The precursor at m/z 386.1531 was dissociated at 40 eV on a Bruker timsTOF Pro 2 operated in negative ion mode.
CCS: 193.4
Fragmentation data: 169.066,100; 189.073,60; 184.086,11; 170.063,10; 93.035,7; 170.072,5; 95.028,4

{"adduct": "[M+HCOO]-", "formula": "C19H20FN3O2", "smiles": "O=C(CCc1ccc(-c2ccccc2F)o1)NCCCn1ccnc1"}
